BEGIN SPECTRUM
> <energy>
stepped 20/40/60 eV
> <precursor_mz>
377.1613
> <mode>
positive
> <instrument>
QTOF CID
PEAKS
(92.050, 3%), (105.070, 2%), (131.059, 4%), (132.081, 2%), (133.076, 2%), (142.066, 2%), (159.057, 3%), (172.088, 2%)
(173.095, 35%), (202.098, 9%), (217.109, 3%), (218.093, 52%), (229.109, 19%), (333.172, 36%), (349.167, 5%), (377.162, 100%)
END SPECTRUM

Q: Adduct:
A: [M+H]+
Q: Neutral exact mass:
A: 376.1535
Q: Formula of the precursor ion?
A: C21H21N4O3+
Q: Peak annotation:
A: 333.172 C20H21N4O+; 229.109 C12H13N4O+; 202.098 C11H12N3O+
Q: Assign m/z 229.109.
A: C12H13N4O+
Q: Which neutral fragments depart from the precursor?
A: CO2 (carbon dioxide) to 333.172
Q: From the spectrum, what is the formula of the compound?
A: C21H20N4O3
Q: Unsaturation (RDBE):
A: 14
Q: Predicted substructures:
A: carboxylic acid, amide, benzene ring
Q: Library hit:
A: 2-[4-(3,5-dimethyl-1H-1,2,4-triazol-1-yl)benzoyl]-1,2,3,4-tetrahydroisoquinoline-3-carboxylic acid
Q: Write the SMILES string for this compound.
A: Cc1nc(C)n(-c2ccc(C(=O)N3Cc4ccccc4CC3C(=O)O)cc2)n1
